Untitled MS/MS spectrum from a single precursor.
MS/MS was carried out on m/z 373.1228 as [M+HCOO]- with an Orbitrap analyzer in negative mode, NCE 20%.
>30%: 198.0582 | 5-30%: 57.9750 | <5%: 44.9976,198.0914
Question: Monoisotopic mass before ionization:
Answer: 328.1245
Question: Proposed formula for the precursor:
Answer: C19H21N2O4S-
Question: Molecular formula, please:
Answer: C18H20N2O2S
Question: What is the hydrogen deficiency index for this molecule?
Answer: 10
Question: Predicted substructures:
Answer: amide, thioether, benzene ring, indole, furan
Question: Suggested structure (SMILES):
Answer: Cc1ccc(CNC(=O)CCSCc2c[nH]c3ccccc23)o1
Question: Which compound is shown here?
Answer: 3-[(1H-indol-3-ylmethyl)sulfanyl]-N-[(5-methyl-2-furyl)methyl]propanamide
